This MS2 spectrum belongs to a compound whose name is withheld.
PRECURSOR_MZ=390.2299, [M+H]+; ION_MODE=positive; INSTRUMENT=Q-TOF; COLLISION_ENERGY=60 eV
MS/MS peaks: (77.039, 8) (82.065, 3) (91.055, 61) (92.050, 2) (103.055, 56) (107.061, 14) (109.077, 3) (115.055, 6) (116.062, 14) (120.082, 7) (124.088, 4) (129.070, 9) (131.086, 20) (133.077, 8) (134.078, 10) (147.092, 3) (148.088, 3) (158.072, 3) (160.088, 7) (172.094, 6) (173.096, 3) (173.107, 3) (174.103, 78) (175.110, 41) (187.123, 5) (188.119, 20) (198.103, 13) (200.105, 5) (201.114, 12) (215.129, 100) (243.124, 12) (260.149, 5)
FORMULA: C23H27N5O
SMILES: Cc1cc(C)nc(-n2nc(C)c(CC(=O)NC3(c4ccccc4)CCC3)c2C)n1
